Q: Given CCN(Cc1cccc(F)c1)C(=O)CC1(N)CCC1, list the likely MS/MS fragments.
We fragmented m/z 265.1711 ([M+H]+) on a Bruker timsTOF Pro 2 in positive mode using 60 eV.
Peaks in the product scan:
109.0450 100 C7H6F+
83.0291 32
70.0651 4 C4H8N+
89.0388 4 C7H5+
